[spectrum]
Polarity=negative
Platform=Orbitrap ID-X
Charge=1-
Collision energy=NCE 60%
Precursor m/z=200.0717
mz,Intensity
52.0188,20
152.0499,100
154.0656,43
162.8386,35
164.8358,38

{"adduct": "[M-H]-", "candidate_formulas": "C12H11NO2 (0.0 ppm), C4H13ClFN5O (-1.4 ppm), C5H11N7S (-3.4 ppm), C7H12ClN5 (+4.2 ppm); 5 CHNOPSFCl formulas within 5 ppm", "formula": "C12H11NO2", "smiles": "N#CC1(C(=O)O)CCc2ccccc2C1", "name": "2-cyano-1,2,3,4-tetrahydronaphthalene-2-carboxylic acid"}
